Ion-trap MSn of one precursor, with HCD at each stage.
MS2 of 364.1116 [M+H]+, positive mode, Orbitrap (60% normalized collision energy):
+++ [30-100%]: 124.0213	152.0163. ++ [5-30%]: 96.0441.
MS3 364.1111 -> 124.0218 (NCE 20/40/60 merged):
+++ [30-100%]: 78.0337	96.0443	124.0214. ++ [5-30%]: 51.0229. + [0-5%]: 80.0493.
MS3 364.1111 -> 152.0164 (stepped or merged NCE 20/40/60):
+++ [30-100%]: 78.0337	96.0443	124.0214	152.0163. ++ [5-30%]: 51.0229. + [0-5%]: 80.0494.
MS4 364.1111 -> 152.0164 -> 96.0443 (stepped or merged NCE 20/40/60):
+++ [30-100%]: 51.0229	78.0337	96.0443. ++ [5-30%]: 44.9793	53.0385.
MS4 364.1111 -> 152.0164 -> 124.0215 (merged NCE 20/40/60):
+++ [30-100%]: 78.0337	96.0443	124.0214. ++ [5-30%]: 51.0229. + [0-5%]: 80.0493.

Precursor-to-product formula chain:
C20H18N3O2S+ -(C14H12N2O2)-> C6H6NS+
C20H18N3O2S+ -(C13H12N2O)-> C7H6NOS+ -(C2S)-> C5H6NO+
C20H18N3O2S+ -(C13H12N2O)-> C7H6NOS+ -(CO)-> C6H6NS+
Which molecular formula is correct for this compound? C20H17N3O2S. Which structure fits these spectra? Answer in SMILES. O=C(CSc1ccccn1)NN=Cc1cccc(Oc2ccccc2)c1. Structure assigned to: N'-(3-phenoxybenzylidene)-2-(2-pyridinylsulfanyl)acetohydrazide.
